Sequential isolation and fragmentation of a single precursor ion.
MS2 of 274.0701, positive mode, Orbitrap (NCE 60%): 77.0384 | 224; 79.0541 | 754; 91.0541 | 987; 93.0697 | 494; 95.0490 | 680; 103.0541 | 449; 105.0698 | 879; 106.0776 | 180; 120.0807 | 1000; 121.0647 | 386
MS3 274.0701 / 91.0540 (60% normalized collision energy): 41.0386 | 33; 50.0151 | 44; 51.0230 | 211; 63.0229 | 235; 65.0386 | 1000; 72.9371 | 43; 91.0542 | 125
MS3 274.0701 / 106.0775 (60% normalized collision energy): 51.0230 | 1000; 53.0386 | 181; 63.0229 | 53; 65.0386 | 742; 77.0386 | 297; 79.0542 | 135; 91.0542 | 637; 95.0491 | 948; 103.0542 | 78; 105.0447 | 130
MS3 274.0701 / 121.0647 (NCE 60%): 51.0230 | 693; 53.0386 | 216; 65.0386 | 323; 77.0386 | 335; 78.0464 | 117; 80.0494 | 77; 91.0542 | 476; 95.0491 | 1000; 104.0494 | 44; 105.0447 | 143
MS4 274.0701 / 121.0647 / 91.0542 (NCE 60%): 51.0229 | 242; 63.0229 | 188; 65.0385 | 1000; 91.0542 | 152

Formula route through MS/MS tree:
C15H13FNOS+, minus C8H6FNOS gives C7H7+
C15H13FNOS+, minus C7H3FNOS gives C8H10+
{"adduct": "[M+H]+", "formula": "C15H12FNOS", "smiles": "Cc1ccc(C)c(-n2sc3cc(F)ccc3c2=O)c1"}
